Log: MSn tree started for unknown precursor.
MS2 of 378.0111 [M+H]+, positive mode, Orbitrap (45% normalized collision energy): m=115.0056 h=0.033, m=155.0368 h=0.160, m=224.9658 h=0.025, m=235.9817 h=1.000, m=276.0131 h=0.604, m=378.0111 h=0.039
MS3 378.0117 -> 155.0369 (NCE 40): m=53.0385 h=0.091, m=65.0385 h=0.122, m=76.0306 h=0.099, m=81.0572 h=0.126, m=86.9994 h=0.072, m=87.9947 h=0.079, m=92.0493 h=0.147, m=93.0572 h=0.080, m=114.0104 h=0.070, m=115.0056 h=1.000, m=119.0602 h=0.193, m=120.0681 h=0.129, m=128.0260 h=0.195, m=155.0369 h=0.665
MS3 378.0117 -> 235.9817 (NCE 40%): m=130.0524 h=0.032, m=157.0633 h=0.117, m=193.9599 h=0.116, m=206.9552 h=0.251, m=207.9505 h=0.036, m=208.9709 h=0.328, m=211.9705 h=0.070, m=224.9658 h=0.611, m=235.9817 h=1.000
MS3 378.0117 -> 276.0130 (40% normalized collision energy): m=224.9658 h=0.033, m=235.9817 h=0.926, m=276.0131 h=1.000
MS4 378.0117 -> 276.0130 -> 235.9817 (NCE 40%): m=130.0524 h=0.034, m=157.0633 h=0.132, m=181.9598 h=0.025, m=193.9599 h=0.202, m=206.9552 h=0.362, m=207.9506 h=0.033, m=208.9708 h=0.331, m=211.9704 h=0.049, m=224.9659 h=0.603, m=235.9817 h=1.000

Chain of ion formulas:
C15H14BrClN5+ -(C8H6BrN3)-> C7H8ClN2+
C15H14BrClN5+ -(C6H7ClN2)-> C9H7BrN3+
C15H14BrClN5+ -(C3H3ClN2)-> C12H11BrN3+ -(C3H4)-> C9H7BrN3+
Formula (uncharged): C15H13BrClN5. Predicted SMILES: Clc1cnn(CC2CN(c3ncc4cc(Br)ccc4n3)C2)c1. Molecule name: 6-bromo-2-{3-[(4-chloro-1H-pyrazol-1-yl)methyl]azetidin-1-yl}quinazoline.
